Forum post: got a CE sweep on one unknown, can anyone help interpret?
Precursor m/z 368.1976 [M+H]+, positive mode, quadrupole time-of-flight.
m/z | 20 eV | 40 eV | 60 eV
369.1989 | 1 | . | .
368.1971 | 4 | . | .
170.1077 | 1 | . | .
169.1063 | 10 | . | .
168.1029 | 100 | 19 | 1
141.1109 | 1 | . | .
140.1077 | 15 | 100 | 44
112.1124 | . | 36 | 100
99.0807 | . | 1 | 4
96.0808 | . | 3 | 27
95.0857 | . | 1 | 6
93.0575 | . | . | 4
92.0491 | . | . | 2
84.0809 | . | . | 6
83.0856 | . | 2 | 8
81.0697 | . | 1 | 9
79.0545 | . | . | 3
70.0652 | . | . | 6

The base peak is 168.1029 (C9H14NO2+) when the collision energy is low and 112.1124 (C7H14N+) when it is high.
Predicted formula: C21H25N3O3. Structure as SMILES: c1(NC(=O)CN2CCCCCCC2=O)cccc(OCc2ccccn2)c1.
